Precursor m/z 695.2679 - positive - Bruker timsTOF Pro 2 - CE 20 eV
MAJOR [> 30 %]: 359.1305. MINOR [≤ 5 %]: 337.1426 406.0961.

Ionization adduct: [2M+Na]+
Assigned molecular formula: C16H18F2N4O2
